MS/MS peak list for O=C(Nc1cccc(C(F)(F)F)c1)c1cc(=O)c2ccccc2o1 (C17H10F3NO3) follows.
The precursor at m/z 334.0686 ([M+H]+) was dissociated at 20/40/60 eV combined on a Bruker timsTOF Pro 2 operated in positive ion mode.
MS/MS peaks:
ions <- data.frame(mz = c(77.0389, 91.0549, 105.0342, 121.0294, 145.0274, 147.0452, 166.0472, 168.0262, 192.0263, 194.0416, 248.0683, 258.0726, 263.0586, 264.0656, 266.0623, 286.0681, 297.0594, 313.0553, 314.0623, 334.0692),
  intensity = c(17, 15, 3, 6, 3, 28, 6, 3, 6, 7, 3, 3, 3, 6, 3, 5, 4, 21, 37, 100),
  label = c("C6H5+", NA, NA, NA, "C9H5O2+", NA, NA, NA, NA, NA, NA, NA, "C16H9NO3+", "C16H10NO3+", NA, NA, "C17H9F2NO2+", "C17H9F2NO3+", "C17H10F2NO3+", "C17H11F3NO3+"))
CCS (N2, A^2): 177.4
